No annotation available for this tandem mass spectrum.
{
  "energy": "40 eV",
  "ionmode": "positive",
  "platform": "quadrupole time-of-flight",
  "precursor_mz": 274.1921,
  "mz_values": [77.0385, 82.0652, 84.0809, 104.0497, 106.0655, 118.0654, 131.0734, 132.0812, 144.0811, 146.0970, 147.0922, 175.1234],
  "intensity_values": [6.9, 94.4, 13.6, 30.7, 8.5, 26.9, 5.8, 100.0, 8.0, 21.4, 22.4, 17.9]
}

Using [M+H]+, the arithmetic 274.1921 - 1.0073 gives 273.1848 Da for M.
Got 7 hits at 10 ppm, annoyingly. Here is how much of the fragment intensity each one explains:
C13H24FN3O2 -1.6 ppm, 30%
C16H23N3O +2.6 ppm, 100%
C14H28NO2P -3.4 ppm, 30%
C15H28ClNO -4.1 ppm, 30%
C9H20FN9 +8.2 ppm, 50%
Fragment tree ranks C16H23N3O first (+2.6 ppm, RDBE 7).
What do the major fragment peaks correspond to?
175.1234 C11H15N2+, loss of C5H9NO
147.0922 C9H11N2+, loss of C7H13NO
146.0970 C10H12N+, loss of C6H12N2O
132.0812 C9H10N+, loss of C7H14N2O
118.0654 C8H8N+, loss of C8H16N2O
106.0655 C7H8N+, loss of C9H16N2O
104.0497 C7H6N+, loss of C9H18N2O
84.0809 C5H10N+, loss of C11H14N2O
82.0652 C5H8N+, loss of C11H16N2O
Fragments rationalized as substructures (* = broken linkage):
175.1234 *CN1CCC(Nc2ccccc2)C1
146.0970 *CCC(C*)Nc1ccccc1
106.0655 *C(*)Nc1ccccc1
104.0497 *C(*)Nc1ccccc1
These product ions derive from c1cccc(NC2CCN(CC(=O)NCC3CC3)C2)c1, molecular formula C16H23N3O.
